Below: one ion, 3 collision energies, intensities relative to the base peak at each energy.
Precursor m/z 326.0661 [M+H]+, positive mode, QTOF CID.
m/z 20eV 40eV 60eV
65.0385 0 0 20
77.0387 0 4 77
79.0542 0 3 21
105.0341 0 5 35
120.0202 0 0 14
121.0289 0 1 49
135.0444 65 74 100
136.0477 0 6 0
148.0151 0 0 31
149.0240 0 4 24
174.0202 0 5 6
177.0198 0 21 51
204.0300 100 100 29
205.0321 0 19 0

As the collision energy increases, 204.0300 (C10H6NO4+) gives way to 135.0444 (C8H7O2+) as the dominant ion.
{"fragments": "204.0300 C10H6NO4+, 177.0198 C9H5O4+, 149.0240 C8H5O3+, 148.0151 C8H4O3+, 135.0444 C8H7O2+, 121.0289 C7H5O2+, 120.0202 C7H4O2+, 105.0341 C7H5O+", "formula": "C17H11NO6", "smiles": "O=C(O)c1ccc2c(c1)C(=O)N(Cc1ccc3c(c1)OCO3)C2=O"}
